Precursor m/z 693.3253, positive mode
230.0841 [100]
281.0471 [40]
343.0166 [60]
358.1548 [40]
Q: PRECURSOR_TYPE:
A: [2M+Na]+
Q: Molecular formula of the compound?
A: C17H25N3O2S
Q: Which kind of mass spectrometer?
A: Bruker timsTOF Pro 2
Q: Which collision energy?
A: 60 eV
Q: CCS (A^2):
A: 250.2
